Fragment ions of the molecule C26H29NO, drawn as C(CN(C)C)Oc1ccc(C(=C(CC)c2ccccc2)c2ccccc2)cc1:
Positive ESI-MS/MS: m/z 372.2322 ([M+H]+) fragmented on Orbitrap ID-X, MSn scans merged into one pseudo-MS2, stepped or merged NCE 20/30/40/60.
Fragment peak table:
42.0338:4[C2H4N+] 44.0494:14[C2H6N+] 56.0494:2[C3H6N+] 57.0572:3[C3H7N+] 65.0384:4[C5H5+] 70.0649:9[C4H8N+] 72.0804:100[C4H10N+] 91.0541:10[C7H7+] 102.0463:2[C8H6+] 128.0619:18[C10H8+] 129.0697:22[C10H9+] 178.0776:2[C14H10+] 207.1168:5[C16H15+] 372.2316:59[C26H30NO+]
